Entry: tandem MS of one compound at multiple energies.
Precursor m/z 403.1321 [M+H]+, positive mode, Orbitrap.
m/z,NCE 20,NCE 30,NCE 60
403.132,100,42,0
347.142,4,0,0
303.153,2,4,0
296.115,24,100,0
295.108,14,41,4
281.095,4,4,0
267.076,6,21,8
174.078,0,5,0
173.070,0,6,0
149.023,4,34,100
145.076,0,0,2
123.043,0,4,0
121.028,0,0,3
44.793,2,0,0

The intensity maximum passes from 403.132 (C20H23N2O5S+) at low energy to 149.023 (C8H5O3+) at high energy.
fragments: 296.115 C17H16N2O3+, 295.108 C17H15N2O3+, 267.076 C15H11N2O3+, 149.023 C8H5O3+
formula: C20H22N2O5S
name: N-[1-(propane-1-sulfonyl)-1,2,3,4-tetrahydroquinolin-7-yl]-2H-1,3-benzodioxole-5-carboxamide
smiles: CCCS(=O)(=O)N1CCCc2ccc(NC(=O)c3ccc4c(c3)OCO4)cc21
